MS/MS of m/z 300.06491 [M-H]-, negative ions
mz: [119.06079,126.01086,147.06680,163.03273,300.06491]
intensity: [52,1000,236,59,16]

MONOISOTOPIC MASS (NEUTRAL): 301.0730. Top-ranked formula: C14H12ClN5O. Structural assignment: n1(C)nnc2cc(NC(=O)Nc3ccc(Cl)cc3)ccc21. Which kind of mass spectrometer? Orbitrap ID-X. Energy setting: NCE 20%.
